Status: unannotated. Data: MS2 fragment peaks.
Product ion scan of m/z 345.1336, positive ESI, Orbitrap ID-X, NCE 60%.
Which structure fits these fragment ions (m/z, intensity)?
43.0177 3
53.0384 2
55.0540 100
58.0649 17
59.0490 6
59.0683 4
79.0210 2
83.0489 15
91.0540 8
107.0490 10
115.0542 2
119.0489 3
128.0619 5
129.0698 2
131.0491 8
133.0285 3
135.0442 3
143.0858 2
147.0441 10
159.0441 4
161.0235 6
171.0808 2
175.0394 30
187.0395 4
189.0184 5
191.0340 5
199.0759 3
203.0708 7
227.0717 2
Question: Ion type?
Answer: [M+H]+
Question: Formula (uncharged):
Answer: C19H20O6
Question: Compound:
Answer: Qianhucoumarin A
Question: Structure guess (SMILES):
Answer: C1(OC(=O)C(C)=CC)c2c(ccc3ccc(=O)oc23)OC(C)(C)C1O
